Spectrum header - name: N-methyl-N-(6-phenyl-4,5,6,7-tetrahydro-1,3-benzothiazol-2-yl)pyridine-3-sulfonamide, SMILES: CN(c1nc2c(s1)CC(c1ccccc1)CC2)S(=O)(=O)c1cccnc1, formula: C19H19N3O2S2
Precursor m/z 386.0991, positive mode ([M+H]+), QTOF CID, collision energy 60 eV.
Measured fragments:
79.0418: 100 (C5H5N+),
82.0651: 12,
91.0543: 16 (C7H7+),
95.0729: 11,
112.0218: 14 (C5H6NS+),
137.0174: 11 (C6H5N2S+),
139.0332: 32 (C6H7N2S+),
140.0397: 19 (C6H8N2S+),
170.0819: 11,
185.0953: 12,
187.0001: 55 (C6H7N2OS2+),
202.0447: 17,
203.0597: 24,
216.0845: 12 (C13H14NS+),
218.0748: 33,
282.0369: 31
CCS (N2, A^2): 201.4
